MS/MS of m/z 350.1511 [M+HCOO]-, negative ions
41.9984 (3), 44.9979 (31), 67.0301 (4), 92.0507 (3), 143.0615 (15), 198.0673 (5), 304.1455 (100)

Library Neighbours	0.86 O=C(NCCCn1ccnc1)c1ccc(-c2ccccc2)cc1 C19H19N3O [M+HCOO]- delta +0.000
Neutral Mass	305.1528
Formula	C19H19N3O
Fragments	304.1455 C19H18N3O-; 198.0673 C11H8N3O-; 143.0615 C9H7N2-; 67.0301 C3H3N2-; 41.9984 CNO-
Smiles	Cc1ccc(C)c(C(=O)NCc2ccc(-n3ccnc3)cc2)c1
Name	N-{[4-(1H-IMIDAZOL-1-YL)PHENYL]METHYL}-2,5-DIMETHYLBENZAMIDE
Instrument	Orbitrap ID-X, MSn scans merged into one pseudo-MS2
Collision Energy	merged NCE 15/20/40/60
